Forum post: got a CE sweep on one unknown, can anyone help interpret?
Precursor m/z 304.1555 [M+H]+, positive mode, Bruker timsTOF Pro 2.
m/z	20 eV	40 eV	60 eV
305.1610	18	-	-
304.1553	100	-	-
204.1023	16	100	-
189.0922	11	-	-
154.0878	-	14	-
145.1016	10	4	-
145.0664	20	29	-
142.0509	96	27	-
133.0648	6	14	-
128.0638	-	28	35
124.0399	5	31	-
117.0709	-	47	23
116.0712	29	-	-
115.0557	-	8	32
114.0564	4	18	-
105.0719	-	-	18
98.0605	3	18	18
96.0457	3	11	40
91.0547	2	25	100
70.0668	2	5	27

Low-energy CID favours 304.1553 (C17H22NO4+), whereas high-energy CID favours 91.0547 (C7H7+).
formula: C17H21NO4
smiles: O=C(O)C1CCN(C(=O)C2CCCOC2c2ccccc2)C1
